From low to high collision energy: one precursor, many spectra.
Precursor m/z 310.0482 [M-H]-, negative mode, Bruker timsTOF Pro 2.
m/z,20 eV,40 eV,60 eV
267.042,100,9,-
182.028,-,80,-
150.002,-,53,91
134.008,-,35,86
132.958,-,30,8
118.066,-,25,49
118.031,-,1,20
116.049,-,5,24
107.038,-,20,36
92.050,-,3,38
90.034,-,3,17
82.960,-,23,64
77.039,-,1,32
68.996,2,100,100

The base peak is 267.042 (C9H10F3N2O2S-) when the collision energy is low and 68.996 (CF3-) when it is high.
fragments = 267.042 C9H10F3N2O2S-; 182.028 C8H8NO2S-; 150.002 C7H4NOS-; 132.958 CF3O2S-; 118.066 C8H8N-; 116.049 C8H6N-; 92.050 C6H6N-; 90.034 C6H4N-
formula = C10H12F3N3O3S
smiles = c1(S(=O)(=O)C(F)(F)F)ccccc1NCCNC(N)=O
name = {2-[(2-trifluoromethanesulfonylphenyl)amino]ethyl}urea
